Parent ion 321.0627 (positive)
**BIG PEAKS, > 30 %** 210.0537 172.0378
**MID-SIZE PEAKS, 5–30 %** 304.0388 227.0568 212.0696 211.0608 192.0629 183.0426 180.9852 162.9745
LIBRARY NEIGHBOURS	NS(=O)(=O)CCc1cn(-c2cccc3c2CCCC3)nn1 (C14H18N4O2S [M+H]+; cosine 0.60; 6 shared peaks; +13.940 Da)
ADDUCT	[M+H]+
CANDIDATE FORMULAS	C11H11F3N4O2S (-0.2 ppm), C12H17Cl2F3O2 (-1.1 ppm), C8H10ClFN8O3 (+1.8 ppm), C15H16Cl2F2O (+2.5 ppm); 41 CHNOPSFCl formulas within 5 ppm
FORMULA	C11H11F3N4O2S
SMILES	NS(=O)(=O)CCc1cn(-c2ccccc2C(F)(F)F)nn1
INSTRUMENT	Orbitrap ID-X
COLLISION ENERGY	30% (normalized)
